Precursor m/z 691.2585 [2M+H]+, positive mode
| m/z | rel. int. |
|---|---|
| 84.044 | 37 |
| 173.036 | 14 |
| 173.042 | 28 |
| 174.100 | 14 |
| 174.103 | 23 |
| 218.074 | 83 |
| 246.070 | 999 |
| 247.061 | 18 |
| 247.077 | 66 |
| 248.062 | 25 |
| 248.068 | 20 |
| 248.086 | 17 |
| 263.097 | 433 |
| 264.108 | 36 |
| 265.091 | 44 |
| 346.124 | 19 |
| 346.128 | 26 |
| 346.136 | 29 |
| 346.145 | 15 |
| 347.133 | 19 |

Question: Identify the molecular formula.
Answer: C16H19N5O2S
Question: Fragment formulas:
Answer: 263.097 C12H15N4OS+; 246.070 C12H12N3OS+; 84.044 C4H6NO+
Question: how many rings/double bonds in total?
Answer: 10
Question: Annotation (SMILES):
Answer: CCc1ccccc1-n1cnnc1SCC(=O)NC1CNC(=O)C1
Question: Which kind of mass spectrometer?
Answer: Bruker timsTOF Pro 2
Question: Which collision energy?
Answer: 60 eV
Question: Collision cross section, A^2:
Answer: 255.5
